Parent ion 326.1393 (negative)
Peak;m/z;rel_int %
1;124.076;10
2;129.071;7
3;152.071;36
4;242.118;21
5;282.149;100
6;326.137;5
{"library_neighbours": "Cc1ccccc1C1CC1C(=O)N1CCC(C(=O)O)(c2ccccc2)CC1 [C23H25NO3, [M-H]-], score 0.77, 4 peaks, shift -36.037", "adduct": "[M-H]-", "formula": "C19H21NO4", "fragments": "282.149 C18H20NO2-, 242.118 C15H16NO2-, 152.071 C8H10NO2-, 129.071 C10H9-, 124.076 C7H10NO-", "smiles": "CCCN(C(=O)c1cc(C(=O)O)co1)C1CCc2ccccc2C1", "instrument": "Bruker timsTOF Pro 2", "collision_energy": "stepped 20/40/60 eV", "ccs": "208.7"}
